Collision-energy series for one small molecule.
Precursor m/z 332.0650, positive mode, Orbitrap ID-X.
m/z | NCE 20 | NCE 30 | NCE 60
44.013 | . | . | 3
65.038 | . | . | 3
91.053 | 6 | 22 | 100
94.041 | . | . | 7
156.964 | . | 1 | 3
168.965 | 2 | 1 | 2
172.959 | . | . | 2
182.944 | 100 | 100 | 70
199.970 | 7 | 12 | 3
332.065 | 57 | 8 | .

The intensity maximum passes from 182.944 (C7H4BrO+) at low energy to 91.053 (C7H7+) at high energy.
Adduct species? [M+H]+
Key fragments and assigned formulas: 199.970 C7H7BrNO+, 182.944 C7H4BrO+, 91.053 C7H7+
Which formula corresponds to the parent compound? C17H18BrNO
Inferred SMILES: O=C(NCCCCc1ccccc1)c1cccc(Br)c1
